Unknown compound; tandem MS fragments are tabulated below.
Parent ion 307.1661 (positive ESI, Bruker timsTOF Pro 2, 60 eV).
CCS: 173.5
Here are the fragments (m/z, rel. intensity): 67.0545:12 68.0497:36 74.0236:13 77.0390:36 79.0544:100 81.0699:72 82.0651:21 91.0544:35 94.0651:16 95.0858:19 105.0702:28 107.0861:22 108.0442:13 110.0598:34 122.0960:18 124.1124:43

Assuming [M+H]+, subtracting the adduct gives 307.1661 - 1.0073 = 306.1588 Da for the neutral.
Accurate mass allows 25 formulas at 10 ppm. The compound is C16H22N2O4 (+2.8 ppm, 7 rings plus double bonds).
Diagnostic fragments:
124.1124 C8H14N+, loss of C8H9NO4
110.0598 C6H8NO+, loss of C10H15NO3
107.0861 C8H11+, loss of C8H12N2O4
105.0702 C8H9+, loss of C8H14N2O4
91.0544 C7H7+, loss of C9H16N2O4
81.0699 C6H9+, loss of C10H14N2O4
79.0544 C6H7+, loss of C10H16N2O4
77.0390 C6H5+, loss of C10H18N2O4
68.0497 C4H6N+, loss of C12H17NO4
Observed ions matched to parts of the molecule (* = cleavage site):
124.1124 *C1CC2CCCCC2N1*
110.0598 *Cc1c(C)noc1C
81.0699 *C1CCCCC1*
79.0544 *C1CCCCC1*
Matched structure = 1-[2-(3,5-dimethyl-1,2-oxazol-4-yl)acetyl]-octahydro-1H-indole-2-carboxylic acid, C16H22N2O4, Cc1noc(C)c1CC(=O)N1C(C(=O)O)CC2CCCCC21
